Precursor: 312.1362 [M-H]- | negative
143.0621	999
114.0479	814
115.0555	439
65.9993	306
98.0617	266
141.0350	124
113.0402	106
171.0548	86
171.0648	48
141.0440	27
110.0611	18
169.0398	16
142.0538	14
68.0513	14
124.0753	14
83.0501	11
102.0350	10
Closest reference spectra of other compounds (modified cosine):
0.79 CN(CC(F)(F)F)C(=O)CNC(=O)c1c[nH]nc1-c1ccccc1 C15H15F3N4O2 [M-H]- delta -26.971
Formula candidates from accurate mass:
C9H21ClFN7O2 (+1.7 ppm), C8H21FN7O3P (+2.3 ppm), C17H19N3O3 (+2.7 ppm), C14H23ClF3NO (+4.6 ppm), C12H20ClN7O (+5.4 ppm); 34 CHNOPSFCl formulas within 10 ppm
Give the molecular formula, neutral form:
C17H19N3O3
Annotate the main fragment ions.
143.0621 C9H7N2-, 98.0617 C5H8NO-, 65.9993 C3NO-
Which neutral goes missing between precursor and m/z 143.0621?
C8H11NO3
What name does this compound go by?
2-(2-oxopiperidin-1-yl)ethyl 3-phenyl-1H-pyrazole-4-carboxylate
Connectivity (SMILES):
O=C(OCCN1CCCCC1=O)c1c[nH]nc1-c1ccccc1
Instrument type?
Bruker timsTOF Pro 2
CE:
60 eV
CCS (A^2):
175.7
